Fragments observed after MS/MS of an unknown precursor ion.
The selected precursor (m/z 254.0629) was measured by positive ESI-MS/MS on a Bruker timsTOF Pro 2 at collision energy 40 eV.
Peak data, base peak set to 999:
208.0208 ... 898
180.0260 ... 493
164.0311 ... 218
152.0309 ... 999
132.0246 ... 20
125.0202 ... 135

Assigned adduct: [M+H]+. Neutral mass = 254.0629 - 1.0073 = 253.0556 Da.
19 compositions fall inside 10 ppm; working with C12H9F2NO3 (+2.3 ppm; RDBE 8).
Peak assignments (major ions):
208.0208 C10H4F2NO2+, loss of ethanol (C2H6O)
180.0260 C9H4F2NO+, loss of C3H6O2
164.0311 C9H4F2N+, loss of C3H6O3
152.0309 C8H4F2N+, loss of C4H6O3
Structural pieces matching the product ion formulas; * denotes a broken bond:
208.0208 *C(=O)c1cnc2c(F)c(F)ccc2c1O
180.0260 *c1cnc2c(F)c(F)ccc2c1O
164.0311 *c1cnc2c(F)c(F)ccc2c1*
It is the C12H9F2NO3 compound drawn as CCOC(=O)c1cnc2c(F)c(F)ccc2c1O.
